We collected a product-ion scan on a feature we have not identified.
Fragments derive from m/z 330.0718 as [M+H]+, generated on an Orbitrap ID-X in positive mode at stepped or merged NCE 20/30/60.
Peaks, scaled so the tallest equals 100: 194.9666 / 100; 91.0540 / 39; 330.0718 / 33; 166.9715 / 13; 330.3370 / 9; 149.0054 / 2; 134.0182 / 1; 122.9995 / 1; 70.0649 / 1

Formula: C18H16ClNOS
Smiles: O=C(NCCCc1ccccc1)c1sc2ccccc2c1Cl
